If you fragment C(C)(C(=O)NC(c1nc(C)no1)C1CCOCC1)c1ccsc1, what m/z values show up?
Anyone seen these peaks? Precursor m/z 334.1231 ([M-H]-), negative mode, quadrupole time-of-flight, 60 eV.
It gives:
m/z  rel. int. %  Annotation
137.036  100.0  C6H5N2O2-
124.027  53.4  C5H4N2O2-
137.041  14.1
110.060  7.8  C6H8NO-
125.035  6.3  C5H5N2O2-
108.048  3.8
110.066  3.6
182.075  3.4
110.034  3.4  C4H4N3O-
108.045  2.8  C6H6NO-
